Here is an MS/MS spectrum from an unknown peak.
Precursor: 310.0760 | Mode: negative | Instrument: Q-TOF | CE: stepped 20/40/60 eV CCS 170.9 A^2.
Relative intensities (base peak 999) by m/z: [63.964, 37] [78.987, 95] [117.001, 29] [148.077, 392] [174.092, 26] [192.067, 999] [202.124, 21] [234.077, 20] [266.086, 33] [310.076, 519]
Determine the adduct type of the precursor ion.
[M-H]-
What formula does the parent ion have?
C14H16NO5S-
Which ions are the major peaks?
266.086 C13H16NO3S-; 192.067 C10H10NO3-; 148.077 C9H10NO-; 78.987 CH3O2S-; 63.964 O2S-
Which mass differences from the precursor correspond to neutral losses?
CO2 (carbon dioxide) to 266.086
So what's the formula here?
C14H17NO5S
Identify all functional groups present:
carboxylic acid; amide; benzene ring
Annotation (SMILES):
O=C(CCc1ccc(C(=O)O)cc1)NC1CCS(=O)(=O)C1
